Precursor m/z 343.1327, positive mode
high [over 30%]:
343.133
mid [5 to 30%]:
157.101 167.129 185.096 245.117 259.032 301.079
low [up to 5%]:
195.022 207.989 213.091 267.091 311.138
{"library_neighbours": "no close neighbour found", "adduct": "[M+H]+", "candidate_formulas": "C10H21Cl2FN8 (+1.2 ppm), C16H18N6OS (-2.5 ppm), C12H20F6O4 (-3.4 ppm); 39 CHNOPSFCl formulas within 5 ppm", "formula": "C16H18N6OS", "groups": "amide; thiophene; pyrazole", "smiles": "CC(C)c1nnc2n1CCN(C(=O)c1cc(-c3cccs3)[nH]n1)C2", "name": "5-[3-(PROPAN-2-YL)-5H,6H,7H,8H-[1,2,4]TRIAZOLO[4,3-A]PYRAZINE-7-CARBONYL]-3-(THIOPHEN-2-YL)-1H-PYRAZOLE", "instrument": "Orbitrap ID-X", "collision_energy": "NCE 20%"}
